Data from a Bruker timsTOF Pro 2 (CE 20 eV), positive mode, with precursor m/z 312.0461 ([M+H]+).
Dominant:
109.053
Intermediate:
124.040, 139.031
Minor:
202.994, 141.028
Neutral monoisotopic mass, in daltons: 311.0383
Identify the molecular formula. C14H14ClNO3S
Fragment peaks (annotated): 202.994 C8H8ClO2S+, 139.031 C8H8Cl+, 109.053 C6H7NO+
Please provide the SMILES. Cc1cc(S(=O)(=O)Nc2cccc(O)c2)c(C)cc1Cl
